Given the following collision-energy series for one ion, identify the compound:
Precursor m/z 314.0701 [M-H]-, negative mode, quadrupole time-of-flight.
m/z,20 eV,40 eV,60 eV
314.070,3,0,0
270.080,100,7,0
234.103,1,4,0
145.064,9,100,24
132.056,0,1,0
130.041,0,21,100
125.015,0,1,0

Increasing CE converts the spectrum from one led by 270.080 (C15H13ClN3-) to one led by 130.041 (C7H4N3-).
fragments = 270.080 C15H13ClN3-; 130.041 C7H4N3-
formula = C16H14ClN3O2
smiles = Cc1cc(C(=O)O)c2c(C)nn(Cc3ccc(Cl)cc3)c2n1
